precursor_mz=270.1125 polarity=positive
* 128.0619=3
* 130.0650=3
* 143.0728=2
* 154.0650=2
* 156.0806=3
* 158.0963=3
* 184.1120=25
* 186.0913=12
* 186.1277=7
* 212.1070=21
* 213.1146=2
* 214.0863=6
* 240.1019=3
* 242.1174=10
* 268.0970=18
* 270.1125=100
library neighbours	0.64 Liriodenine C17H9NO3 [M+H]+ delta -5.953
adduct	[M+H]+
formula	C16H15NO3
precursor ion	C16H16NO3+
fragments	242.1174 C15H16NO2+, 214.0863 C13H12NO2+, 212.1070 C14H14NO+, 186.0913 C12H12NO+, 184.1120 C13H14N+
class	Coumarins and derivatives
smiles	C(=O)c1cc2cc3c4c(c2oc1=O)CCCN4CCC3
instrument	Orbitrap ID-X, MSn scans merged into one pseudo-MS2
collision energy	merged NCE 20/40/60
